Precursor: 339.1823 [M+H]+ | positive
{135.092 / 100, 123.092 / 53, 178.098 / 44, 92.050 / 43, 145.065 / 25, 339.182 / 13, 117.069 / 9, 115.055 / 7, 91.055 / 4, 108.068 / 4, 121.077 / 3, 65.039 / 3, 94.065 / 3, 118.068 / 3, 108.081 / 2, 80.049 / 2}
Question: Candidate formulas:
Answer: C14H25F3N4S (-0.5 ppm), C13H28Cl2N6 (-0.7 ppm), C19H22N4O2 (+2.2 ppm); 38 CHNOPSFCl formulas within 10 ppm
Question: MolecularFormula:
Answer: C19H22N4O2
Question: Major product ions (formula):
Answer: 178.098 C9H12N3O+; 145.065 C10H9O+; 135.092 C8H11N2+; 123.092 C7H11N2+; 92.050 C6H6N+
Question: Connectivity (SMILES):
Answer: CC(NC(=O)NCc1cccnc1N(C)C)c1cc2ccccc2o1
Question: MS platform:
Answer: Bruker timsTOF Pro 2
Question: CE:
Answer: 20/40/60 eV combined
Question: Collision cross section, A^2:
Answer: 177.1
